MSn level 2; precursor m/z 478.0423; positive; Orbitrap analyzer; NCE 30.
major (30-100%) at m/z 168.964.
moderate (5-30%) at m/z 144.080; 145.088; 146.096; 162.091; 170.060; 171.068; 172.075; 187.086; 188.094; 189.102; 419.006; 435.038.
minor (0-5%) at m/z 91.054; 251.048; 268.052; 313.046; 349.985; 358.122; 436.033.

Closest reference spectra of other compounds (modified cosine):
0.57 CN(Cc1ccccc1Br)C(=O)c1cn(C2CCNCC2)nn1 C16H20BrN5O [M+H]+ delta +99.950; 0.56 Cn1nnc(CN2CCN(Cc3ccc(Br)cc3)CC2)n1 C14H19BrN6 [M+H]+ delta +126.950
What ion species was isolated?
[M+H]+
Anyone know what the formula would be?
C20H20BrN3O4S
Fragment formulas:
189.102 C11H13N2O+; 188.094 C11H12N2O+; 168.964 C7H6Br+
Diagnostic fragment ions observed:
91.054 = benzyl/tropylium
Please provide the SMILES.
CC(=O)Nc1onc(C)c1-c1ccc(C)c(S(=O)(=O)NCc2ccc(Br)cc2)c1
Known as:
N-[4-(3-{[(4-BROMOPHENYL)METHYL]SULFAMOYL}-4-METHYLPHENYL)-3-METHYL-1,2-OXAZOL-5-YL]ACETAMIDE
